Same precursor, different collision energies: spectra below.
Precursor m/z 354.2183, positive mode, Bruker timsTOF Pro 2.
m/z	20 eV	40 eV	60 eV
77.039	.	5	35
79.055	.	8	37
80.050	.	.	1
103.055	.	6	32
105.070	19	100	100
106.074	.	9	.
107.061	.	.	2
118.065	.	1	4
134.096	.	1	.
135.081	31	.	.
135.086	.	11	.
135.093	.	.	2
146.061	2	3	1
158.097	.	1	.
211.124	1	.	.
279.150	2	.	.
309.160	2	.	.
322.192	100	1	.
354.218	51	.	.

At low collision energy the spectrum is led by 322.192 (C20H24N3O+); at high energy, 105.070 (C8H9+) takes over.
Adduct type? [M+H]+. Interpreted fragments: 322.192 C20H24N3O+; 135.081 C9H11O+; 105.070 C8H9+; 103.055 C8H7+; 79.055 C6H7+; 77.039 C6H5+. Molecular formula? C21H27N3O2. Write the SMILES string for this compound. CCN1C(=O)CC(CNCc2cccc(COC)c2)C1c1cccnc1.
